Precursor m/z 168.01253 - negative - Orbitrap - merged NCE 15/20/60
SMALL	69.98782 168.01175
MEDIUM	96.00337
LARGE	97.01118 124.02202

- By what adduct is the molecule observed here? [M-H]-
- Predicted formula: C7H7NO2S
- Putative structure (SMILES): O=C(O)c1scnc1C1CC1
